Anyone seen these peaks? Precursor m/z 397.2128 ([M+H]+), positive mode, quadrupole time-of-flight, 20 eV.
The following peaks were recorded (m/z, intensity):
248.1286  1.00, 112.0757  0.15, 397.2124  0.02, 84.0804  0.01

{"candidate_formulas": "C16H28N8O2S (-0.2 ppm), C23H28N2O4 (+1.6 ppm), C20H29F5O2 (-8.2 ppm), C13H29F5N6S (-9.9 ppm); 78 CHNOPSFCl formulas within 10 ppm", "formula": "C23H28N2O4", "precursor_ion": "C23H29N2O4+", "fragments": "248.1286 C14H18NO3+, 112.0757 C6H10NO+", "groups": "amide; alcohol; methoxy; secondary amine; benzene ring; pyrrolidine", "smiles": "c1c(CNC2c3ccccc3CC2O)ccc(OCC(=O)N2CCCC2)c1OC"}
